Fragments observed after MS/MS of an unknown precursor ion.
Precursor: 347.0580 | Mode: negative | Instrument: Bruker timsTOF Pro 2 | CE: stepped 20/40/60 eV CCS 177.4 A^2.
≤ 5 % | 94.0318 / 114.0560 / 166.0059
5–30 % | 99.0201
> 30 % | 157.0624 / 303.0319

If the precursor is [M-H]-, then M = 347.0580 + 1.0073 = 348.0653 Da.
Mass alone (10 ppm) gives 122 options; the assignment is C14H18Cl2N2O4, error +2.6 ppm, RDBE 6.
Can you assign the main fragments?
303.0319 C12H13Cl2N2O3-, loss of C2H4O
166.0059 C8H5ClNO-, loss of C6H12ClNO3
157.0624 C6H9N2O3-, loss of C8H8Cl2O
Rough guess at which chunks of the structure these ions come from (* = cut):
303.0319 *C(NC(=O)c1cc(Cl)ccc1Cl)C(=O)NC(C)CO
157.0624 *C(=O)NC(*)C(=O)NC(C)CO
Identified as 2-[(2,5-dichlorophenyl)formamido]-3-hydroxy-N-(1-hydroxypropan-2-yl)butanamide (C14H18Cl2N2O4); SMILES: CC(CO)NC(=O)C(NC(=O)c1cc(Cl)ccc1Cl)C(C)O
